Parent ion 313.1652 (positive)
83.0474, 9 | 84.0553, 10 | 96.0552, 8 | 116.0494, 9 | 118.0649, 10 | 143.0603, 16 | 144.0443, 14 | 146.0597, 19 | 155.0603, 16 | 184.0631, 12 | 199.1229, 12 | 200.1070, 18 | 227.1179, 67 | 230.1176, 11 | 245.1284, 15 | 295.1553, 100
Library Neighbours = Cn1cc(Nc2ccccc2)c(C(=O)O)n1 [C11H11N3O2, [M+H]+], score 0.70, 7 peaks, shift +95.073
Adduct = [M+H]+
Formula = C17H20N4O2
Precursor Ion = C17H21N4O2+
Fragments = 295.1553 C17H19N4O+; 227.1179 C14H15N2O+; 200.1070 C13H14NO+; 155.0603 C10H7N2+; 146.0597 C9H8NO+
Neutral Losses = H2O (water) to 295.1553
Rdbe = 10
Groups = amide; benzene ring; indole; pyrazole
Smiles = CC(C)Cn1ccc2c(OCC(=O)Nc3ccn[nH]3)cccc21
Instrument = Orbitrap ID-X, MSn scans merged into one pseudo-MS2
Collision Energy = NCE 15/20/40/60 merged
